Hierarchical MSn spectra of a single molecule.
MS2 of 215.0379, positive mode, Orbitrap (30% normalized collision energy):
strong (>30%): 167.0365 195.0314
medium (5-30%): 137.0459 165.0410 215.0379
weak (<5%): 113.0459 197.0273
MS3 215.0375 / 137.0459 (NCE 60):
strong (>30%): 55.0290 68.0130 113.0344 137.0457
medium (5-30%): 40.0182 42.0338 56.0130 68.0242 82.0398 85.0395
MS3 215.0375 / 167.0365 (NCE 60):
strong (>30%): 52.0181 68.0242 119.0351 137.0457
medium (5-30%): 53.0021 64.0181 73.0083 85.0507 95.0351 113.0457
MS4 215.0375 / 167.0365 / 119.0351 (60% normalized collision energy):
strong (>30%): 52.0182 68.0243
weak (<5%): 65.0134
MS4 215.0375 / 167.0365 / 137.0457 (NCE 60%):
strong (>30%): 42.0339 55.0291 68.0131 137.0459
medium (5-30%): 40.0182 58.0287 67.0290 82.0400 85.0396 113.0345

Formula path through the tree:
C7H5F2N4O2+, minus C2F2O gives C5H5N4O+
C7H5F2N4O2+, minus CHFO gives C6H4FN4O+, minus CHFO gives C5H3N4+
- Fragmented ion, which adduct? [M+H]+
- What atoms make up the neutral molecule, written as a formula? C7H4F2N4O2
- Candidate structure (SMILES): O=C(O)c1cnc2ncnn2c1C(F)F
